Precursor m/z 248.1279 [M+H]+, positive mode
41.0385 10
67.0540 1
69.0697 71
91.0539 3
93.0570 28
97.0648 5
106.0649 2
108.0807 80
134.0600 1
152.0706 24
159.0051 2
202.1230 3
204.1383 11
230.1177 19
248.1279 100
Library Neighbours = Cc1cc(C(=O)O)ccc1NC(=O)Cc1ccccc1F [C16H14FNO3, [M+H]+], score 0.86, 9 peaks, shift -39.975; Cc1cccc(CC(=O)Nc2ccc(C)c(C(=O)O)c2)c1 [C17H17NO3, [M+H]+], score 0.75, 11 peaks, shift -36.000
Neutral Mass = 247.1208
Formula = C14H17NO3
Fragments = 230.1177 C14H16NO2+, 204.1383 C13H18NO+, 152.0706 C8H10NO2+, 108.0807 C7H10N+, 97.0648 C6H9O+, 93.0570 C6H7N+, 69.0697 C5H9+, 41.0385 C3H5+
Rdbe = 7
Smiles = Cc1cc(NC(=O)C2CCCC2)ccc1C(=O)O
Instrument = Orbitrap ID-X
Collision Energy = merged NCE 20/30/60
